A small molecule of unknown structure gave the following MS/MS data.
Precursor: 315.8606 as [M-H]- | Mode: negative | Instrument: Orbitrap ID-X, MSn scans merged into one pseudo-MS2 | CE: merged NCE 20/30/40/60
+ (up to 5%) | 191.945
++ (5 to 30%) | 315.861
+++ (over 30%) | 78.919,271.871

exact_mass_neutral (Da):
316.8687
Formula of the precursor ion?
C9H4Br2NO2-
Fragmentation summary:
271.871 C8H4Br2N-; 78.919 Br-
m/z 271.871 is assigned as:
C8H4Br2N-
What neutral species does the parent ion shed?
CO2 (carbon dioxide) to 271.871
Any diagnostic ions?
78.919 = bromide
Which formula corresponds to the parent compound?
C9H5Br2NO2
What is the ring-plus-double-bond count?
7
Can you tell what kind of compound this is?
Organoheterocyclic compounds > Indoles and derivatives
Contained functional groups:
carboxylic acid; benzene ring; indole; aryl bromide
Putative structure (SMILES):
O=C(O)c1c[nH]c2cc(Br)c(Br)cc12
